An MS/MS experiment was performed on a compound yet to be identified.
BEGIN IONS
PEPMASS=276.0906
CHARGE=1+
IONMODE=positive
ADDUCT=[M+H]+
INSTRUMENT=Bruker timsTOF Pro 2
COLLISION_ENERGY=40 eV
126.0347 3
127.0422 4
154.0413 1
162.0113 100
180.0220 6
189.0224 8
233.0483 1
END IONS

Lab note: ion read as [M+H]+, so M = 276.0906 - 1.0073 = 275.0833 Da.
31 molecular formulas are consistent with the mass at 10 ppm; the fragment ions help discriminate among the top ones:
C9H11F2N5O3 +1.2 ppm, 100%
C12H13N5OS -2.8 ppm, 100%
C14H14ClN3O +2.8 ppm, 100%
C13H14N3O2P +3.5 ppm, 100%
The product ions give C14H14ClN3O and C9H11F2N5O3 the same support; formula: C14H14ClN3O (+2.8 ppm, RDBE 9).
Interpretation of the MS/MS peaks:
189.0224 C10H6ClN2+, loss of C4H9NO
162.0113 C9H5ClN+, loss of C5H10N2O
127.0422 C9H5N+, loss of C5H10ClN2O
Output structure O=C(c1nc2ccccc2cc1Cl)N1CCNCC1, formula C14H14ClN3O.
